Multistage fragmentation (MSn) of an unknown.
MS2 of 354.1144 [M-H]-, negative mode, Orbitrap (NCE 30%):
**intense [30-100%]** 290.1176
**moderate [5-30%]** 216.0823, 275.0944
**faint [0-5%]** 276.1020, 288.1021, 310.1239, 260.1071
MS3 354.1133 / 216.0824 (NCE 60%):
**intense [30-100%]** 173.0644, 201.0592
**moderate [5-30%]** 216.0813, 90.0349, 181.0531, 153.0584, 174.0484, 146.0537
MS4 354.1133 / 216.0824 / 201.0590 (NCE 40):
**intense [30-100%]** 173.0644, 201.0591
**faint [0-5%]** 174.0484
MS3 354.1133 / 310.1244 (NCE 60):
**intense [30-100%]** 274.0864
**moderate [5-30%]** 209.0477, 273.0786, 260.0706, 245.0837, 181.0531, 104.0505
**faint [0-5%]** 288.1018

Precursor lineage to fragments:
C20H17FNO4-, minus CO2 gives C19H17FNO2-
Which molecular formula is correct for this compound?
C20H18FNO4
Annotated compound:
Vidofludimus
Enter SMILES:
COc1cccc(-c2ccc(NC(=O)C3=C(C(=O)O)CCC3)c(F)c2)c1
